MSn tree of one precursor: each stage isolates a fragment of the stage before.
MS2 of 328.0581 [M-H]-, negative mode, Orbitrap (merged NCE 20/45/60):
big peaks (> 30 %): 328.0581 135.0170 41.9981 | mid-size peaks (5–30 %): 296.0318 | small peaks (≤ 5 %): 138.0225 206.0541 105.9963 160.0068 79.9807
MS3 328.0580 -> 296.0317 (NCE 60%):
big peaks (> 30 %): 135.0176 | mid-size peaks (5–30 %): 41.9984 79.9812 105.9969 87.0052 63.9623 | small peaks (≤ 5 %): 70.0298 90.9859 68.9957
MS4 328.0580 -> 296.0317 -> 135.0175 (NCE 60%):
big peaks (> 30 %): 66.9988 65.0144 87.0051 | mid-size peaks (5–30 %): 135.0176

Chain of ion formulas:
C10H13F3N3O4S- -(CH4O)-> C9H9F3N3O3S- -(C5H7NO3S)-> C4H2F3N2-
Question: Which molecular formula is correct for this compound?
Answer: C10H14F3N3O4S
Question: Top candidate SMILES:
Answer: COCCS(=O)(=O)NC(=O)C(C)n1ccc(C(F)(F)F)n1
